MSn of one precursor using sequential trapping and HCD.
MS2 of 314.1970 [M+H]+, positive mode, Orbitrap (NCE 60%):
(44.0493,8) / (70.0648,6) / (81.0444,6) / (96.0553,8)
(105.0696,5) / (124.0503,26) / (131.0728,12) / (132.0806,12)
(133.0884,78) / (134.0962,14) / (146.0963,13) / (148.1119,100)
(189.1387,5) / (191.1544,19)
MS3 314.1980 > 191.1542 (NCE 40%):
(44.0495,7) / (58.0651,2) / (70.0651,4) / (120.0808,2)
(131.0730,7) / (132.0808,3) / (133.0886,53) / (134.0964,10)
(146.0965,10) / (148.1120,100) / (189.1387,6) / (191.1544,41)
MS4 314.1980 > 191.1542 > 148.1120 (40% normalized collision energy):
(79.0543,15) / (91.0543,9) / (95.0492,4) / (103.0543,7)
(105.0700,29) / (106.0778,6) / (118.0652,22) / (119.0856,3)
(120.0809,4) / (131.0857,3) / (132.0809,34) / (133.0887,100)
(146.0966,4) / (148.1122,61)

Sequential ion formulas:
C17H24N5O+ -(C5H5N3O)-> C12H19N2+ -(C2H5N)-> C10H14N+
Q: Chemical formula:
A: C17H23N5O
Q: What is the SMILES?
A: Cc1cccc(N2CCN(C(=O)Nc3cnn(C)c3)CC2)c1C
